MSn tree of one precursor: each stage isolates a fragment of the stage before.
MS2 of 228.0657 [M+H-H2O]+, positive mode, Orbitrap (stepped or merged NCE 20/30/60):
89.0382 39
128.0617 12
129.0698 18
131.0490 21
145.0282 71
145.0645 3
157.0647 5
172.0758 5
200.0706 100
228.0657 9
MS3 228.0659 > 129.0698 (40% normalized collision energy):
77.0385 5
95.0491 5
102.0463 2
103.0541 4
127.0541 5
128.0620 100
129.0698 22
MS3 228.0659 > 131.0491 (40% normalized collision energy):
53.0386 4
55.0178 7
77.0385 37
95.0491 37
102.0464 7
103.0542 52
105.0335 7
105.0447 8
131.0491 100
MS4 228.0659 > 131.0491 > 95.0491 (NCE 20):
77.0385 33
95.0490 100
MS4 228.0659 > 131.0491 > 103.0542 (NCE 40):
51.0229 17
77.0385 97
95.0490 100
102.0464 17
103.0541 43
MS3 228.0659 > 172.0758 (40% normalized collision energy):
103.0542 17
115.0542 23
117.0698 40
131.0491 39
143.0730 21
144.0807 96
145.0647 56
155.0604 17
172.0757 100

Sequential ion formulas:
C13H10NO3+ -(C2O2)-> C11H10NO+
1. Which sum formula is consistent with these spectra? C13H11NO4
2. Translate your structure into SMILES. C1CC1(NC(=O)c1cc2ccccc2o1)C(=O)O
